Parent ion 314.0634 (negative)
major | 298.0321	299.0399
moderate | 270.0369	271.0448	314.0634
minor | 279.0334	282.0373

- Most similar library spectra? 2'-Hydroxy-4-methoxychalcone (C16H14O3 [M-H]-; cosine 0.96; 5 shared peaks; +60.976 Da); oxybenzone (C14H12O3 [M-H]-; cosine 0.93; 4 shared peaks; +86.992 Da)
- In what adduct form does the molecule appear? [M-H]-
- Exact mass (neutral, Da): 315.0707
- Formula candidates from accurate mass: C17H11F2NO3 (-0.1 ppm), C11H19ClFNO4S (-0.2 ppm), C10H19FNO5PS (+0.4 ppm), C20H13NOS (-3.5 ppm), C13H18NO4PS (+4.0 ppm); 31 CHNOPSFCl formulas within 5 ppm
- What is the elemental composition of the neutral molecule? C17H11F2NO3
- Fragment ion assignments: 299.0399 C16H7F2NO3-, 298.0321 C16H6F2NO3-, 282.0373 C16H6F2NO2-, 271.0448 C15H7F2NO2-, 270.0369 C15H6F2NO2-
- Proposed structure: COc1ccc(C(=O)c2c[nH]c3cc(F)c(F)cc3c2=O)cc1
- Instrument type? Orbitrap ID-X
- Which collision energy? NCE 45%
